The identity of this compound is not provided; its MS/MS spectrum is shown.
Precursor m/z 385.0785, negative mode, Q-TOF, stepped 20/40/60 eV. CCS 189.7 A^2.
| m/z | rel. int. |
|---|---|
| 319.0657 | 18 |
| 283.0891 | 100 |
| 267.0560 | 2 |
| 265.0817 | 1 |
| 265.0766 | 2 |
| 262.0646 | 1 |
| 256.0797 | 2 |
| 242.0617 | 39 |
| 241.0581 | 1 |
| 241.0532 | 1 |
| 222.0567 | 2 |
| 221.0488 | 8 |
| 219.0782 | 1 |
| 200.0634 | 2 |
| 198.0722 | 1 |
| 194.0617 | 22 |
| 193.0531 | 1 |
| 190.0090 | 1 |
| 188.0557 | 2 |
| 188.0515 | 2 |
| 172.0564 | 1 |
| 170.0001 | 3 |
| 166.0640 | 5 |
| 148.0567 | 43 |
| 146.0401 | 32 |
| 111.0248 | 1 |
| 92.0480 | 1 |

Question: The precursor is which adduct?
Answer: [M+HCOO]-
Question: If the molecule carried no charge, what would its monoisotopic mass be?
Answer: 340.0790
Question: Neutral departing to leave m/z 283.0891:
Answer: CH4ClFO2
Question: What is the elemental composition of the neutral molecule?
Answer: C16H15ClF2N2O2
Question: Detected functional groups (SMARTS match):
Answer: amide; benzene ring; aryl fluoride; aryl chloride
Question: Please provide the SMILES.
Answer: Cc1noc(Cl)c1CCC(=O)NC1CC1c1c(F)cccc1F
